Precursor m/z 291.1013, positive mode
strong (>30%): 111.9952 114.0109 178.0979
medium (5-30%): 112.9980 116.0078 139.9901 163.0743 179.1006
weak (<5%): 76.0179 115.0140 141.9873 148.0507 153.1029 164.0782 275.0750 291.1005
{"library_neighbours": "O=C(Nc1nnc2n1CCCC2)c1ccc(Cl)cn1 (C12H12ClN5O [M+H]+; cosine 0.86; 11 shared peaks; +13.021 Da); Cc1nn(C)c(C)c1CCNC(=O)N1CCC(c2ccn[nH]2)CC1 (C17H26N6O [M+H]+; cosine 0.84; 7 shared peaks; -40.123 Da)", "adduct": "[M+H]+", "formula": "C14H15ClN4O", "smiles": "CC(C)(C)c1ccc(NC(=O)c2cc(Cl)ccn2)nn1", "instrument": "Bruker timsTOF Pro 2", "collision_energy": "40 eV", "ccs": "170.4"}
